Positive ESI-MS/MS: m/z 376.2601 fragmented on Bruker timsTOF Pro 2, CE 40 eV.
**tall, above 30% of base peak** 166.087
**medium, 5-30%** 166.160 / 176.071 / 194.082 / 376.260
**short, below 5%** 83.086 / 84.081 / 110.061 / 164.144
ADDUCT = [M+H]+
CANDIDATE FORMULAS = C21H33N3O3 (+1.7 ppm), C21H33F4N (-5.6 ppm), C19H32F3N3O (+8.2 ppm), C18H35ClFN5 (-9.8 ppm); 21 CHNOPSFCl formulas within 10 ppm
FORMULA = C21H33N3O3
FRAGMENTS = 194.082 C10H12NO3+, 176.071 C10H10NO2+, 166.160 C11H20N+, 166.087 C9H12NO2+, 84.081 C5H10N+
DIAGNOSTIC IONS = 84.081 = tetrahydropyridinium (piperidine type)
GROUPS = amide; alcohol; tertiary amine; pyridine; piperidine
NAME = N-(1-cyclohexylpiperidin-4-yl)-2-hydroxy-2-methyl-3-(4-methyl-2-oxo-1,2-dihydropyridin-1-yl)propanamide
SMILES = Cc1ccn(CC(C)(O)C(=O)NC2CCN(C3CCCCC3)CC2)c(=O)c1
